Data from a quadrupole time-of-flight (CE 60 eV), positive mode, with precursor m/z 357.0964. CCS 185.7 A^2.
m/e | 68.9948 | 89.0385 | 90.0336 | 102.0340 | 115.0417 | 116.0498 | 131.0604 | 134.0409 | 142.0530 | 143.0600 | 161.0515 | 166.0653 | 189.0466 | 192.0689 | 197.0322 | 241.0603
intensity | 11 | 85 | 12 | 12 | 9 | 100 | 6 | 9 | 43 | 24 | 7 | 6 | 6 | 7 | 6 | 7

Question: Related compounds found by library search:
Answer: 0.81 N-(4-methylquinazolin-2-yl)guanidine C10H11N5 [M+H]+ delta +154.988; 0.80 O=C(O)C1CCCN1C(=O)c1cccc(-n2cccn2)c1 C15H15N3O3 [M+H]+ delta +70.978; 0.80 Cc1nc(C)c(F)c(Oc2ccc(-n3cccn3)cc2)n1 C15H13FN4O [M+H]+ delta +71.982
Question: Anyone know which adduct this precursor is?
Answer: [M+H]+
Question: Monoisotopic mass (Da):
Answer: 356.0885
Question: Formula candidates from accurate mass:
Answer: C13H23ClFN2O2PS (+0.2 ppm), C18H11F3N4O (+1.8 ppm), C11H14FN8O3P (-5.4 ppm), C13H17F4N2O3P (-6.1 ppm), C11H16F3N4O4P (+8.4 ppm); 120 CHNOPSFCl formulas within 10 ppm
Question: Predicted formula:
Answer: C18H11F3N4O
Question: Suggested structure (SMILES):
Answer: FC(F)(F)c1nc(Oc2ccc(-n3cccn3)cc2)c2ccccc2n1
